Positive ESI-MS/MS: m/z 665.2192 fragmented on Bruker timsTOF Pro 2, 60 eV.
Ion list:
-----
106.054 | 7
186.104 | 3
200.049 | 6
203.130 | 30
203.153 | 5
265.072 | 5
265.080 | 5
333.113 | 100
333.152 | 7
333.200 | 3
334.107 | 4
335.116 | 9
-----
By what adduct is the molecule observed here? [2M+H]+. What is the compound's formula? C14H16N6O2S. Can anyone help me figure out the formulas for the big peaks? 333.113 C14H17N6O2S+, 203.130 C11H15N4+, 200.049 C7H10N3O2S+, 186.104 C11H12N3+. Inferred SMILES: O=S(=O)(c1c[nH]cn1)N1CCCC(c2nnc3ccccn23)C1. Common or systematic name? 1-(1H-imidazole-4-sulfonyl)-3-{[1,2,4]triazolo[4,3-a]pyridin-3-yl}piperidine.
